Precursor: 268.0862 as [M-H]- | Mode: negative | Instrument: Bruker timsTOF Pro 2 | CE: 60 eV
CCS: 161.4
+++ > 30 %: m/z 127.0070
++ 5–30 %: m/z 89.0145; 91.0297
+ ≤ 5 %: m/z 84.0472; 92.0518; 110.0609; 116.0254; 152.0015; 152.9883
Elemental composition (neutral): C12H16ClN3O2
Report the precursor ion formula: C12H15ClN3O2-
Total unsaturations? 6
Output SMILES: CC1(CO)CCCN1C(=O)Nc1cncc(Cl)c1
State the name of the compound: N-(5-chloropyridin-3-yl)-2-(hydroxymethyl)-2-methylpyrrolidine-1-carboxamide
